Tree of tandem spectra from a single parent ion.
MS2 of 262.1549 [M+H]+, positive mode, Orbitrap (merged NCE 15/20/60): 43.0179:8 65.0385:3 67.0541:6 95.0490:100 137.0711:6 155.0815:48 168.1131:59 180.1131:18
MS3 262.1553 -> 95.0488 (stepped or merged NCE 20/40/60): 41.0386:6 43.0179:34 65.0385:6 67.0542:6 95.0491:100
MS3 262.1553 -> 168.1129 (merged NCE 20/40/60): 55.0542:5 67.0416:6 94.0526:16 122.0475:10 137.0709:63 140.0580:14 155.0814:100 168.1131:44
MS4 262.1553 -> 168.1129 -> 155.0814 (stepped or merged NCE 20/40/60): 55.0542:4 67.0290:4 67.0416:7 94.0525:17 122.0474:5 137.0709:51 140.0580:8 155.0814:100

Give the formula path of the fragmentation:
C14H20N3O2+ -(C8H13N3O)-> C6H7O+
C14H20N3O2+ -(C6H6O)-> C8H14N3O+
Question: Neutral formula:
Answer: C14H19N3O2
Question: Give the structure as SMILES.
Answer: N(C)(Cc1ccc(C)o1)C(=O)c1cc(C(C)C)[nH]n1
